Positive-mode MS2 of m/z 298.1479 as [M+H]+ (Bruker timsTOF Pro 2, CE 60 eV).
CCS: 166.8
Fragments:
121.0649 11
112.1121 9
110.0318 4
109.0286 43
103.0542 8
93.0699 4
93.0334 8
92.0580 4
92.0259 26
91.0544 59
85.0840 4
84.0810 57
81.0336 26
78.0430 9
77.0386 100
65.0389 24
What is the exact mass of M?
297.1399
Give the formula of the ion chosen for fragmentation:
C15H24NO3S+
Key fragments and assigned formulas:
91.0544 C7H7+; 84.0810 C5H10N+; 77.0386 C6H5+
Annotate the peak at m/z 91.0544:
C7H7+
Anyone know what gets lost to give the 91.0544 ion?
C8H17NO3S
Key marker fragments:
84.0810 = tetrahydropyridinium (piperidine type), 77.0386 = phenyl
Write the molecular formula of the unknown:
C15H23NO3S
How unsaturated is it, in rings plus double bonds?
5
What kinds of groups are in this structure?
sulfonamide, benzene ring, piperidine
Which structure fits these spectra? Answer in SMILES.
CCOc1ccc(S(=O)(=O)N2CCCCC2CC)cc1
